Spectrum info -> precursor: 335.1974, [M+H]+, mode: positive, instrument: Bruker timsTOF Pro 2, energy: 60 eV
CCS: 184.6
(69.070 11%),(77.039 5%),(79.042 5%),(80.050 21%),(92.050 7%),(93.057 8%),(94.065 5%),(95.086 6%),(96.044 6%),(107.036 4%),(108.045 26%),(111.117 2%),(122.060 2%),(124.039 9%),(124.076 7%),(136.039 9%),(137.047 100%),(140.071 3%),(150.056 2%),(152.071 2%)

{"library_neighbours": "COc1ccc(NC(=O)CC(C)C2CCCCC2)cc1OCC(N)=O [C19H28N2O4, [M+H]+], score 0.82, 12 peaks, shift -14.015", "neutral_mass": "334.1893", "formula": "C18H26N2O4", "fragments": "137.047 C7H7NO2+, 136.039 C7H6NO2+, 108.045 C6H6NO+, 80.050 C5H6N+, 69.070 C5H9+", "smiles": "COc1ccc(NC(=O)CC2CCCC(C)C2)cc1OCC(N)=O"}
